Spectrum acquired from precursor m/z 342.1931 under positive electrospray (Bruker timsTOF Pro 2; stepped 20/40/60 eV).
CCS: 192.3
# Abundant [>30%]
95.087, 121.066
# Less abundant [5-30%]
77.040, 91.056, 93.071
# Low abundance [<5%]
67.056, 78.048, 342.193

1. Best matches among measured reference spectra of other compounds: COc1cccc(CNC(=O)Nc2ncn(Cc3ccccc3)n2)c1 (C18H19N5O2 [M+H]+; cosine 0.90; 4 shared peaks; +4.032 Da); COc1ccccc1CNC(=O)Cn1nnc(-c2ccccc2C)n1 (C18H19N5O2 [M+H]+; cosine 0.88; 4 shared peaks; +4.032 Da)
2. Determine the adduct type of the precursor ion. [M+H]+
3. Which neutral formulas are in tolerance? C9H25FN9O2P (+1.6 ppm), C18H23N5O2 (+1.9 ppm), C13H24ClN9 (+4.4 ppm), C15H29F2NO3S (+6.5 ppm); 33 CHNOPSFCl formulas within 10 ppm
4. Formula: C18H23N5O2
5. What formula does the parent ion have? C18H24N5O2+
6. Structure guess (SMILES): COc1ccc(Cn2cnc(NC(=O)NC(C3CC3)C3CC3)n2)cc1
